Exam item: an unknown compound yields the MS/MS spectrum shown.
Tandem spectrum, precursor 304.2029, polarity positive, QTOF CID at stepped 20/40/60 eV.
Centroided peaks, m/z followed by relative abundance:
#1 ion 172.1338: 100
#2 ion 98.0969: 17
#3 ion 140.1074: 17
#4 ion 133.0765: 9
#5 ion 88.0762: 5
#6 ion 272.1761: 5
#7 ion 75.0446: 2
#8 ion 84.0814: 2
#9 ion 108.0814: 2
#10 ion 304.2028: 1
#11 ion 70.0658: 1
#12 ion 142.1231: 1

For [M+H]+ the neutral molecule weighs 304.2029 - 1.0073 = 303.1956.
We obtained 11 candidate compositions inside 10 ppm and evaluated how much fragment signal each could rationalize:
C14H26FN3O3 -0.6 ppm, 90%
C15H30NO3P -2.3 ppm, 90%
C17H25N3O2 +3.1 ppm, 99%
Most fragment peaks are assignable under C17H25N3O2, so it is kept (+3.1 ppm, RDBE 7).
Going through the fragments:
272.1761 C16H22N3O+, loss of methanol (CH4O)
172.1338 C9H18NO2+, loss of C8H8N2
140.1074 C8H14NO+, loss of C9H12N2O
133.0765 C8H9N2+, loss of C9H17NO2
98.0969 C6H12N+, loss of C11H14N2O2
88.0762 C4H10NO+, loss of C13H16N2O
Result: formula C17H25N3O2, SMILES COC(CN1CCCCC1c1nc2ccccc2n1C)OC
